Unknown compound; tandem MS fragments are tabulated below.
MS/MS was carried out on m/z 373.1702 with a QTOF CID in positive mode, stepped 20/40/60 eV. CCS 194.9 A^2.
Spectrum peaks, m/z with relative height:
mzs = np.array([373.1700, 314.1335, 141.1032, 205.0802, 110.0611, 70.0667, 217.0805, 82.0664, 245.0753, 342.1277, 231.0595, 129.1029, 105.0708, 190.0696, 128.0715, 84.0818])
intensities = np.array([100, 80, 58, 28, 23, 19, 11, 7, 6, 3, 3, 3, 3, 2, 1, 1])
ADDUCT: [M+H]+
FORMULA: C19H24N4O2S
GROUPS: amide; tertiary amine; benzene ring; pyrrolidine; thiazole
SMILES: CNC(=O)C1CCCN1CC(=O)Nc1ncc(Cc2cccc(C)c2)s1
NAME: N-methyl-1-[({5-[(3-methylphenyl)methyl]-1,3-thiazol-2-yl}carbamoyl)methyl]pyrrolidine-2-carboxamide
